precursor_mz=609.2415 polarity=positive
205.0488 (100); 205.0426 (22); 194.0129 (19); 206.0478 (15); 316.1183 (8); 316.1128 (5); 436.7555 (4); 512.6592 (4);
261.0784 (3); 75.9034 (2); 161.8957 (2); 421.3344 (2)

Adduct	[2M+Na]+
Neutral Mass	293.1263
Formula	C15H19NO5
Smiles	COc1ccccc1OCC(=O)NC1(C(=O)O)CCCC1
Name	1-[2-(2-methoxyphenoxy)acetamido]cyclopentane-1-carboxylic acid
Instrument	Bruker timsTOF Pro 2
Collision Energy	60 eV
Ccs	238.3
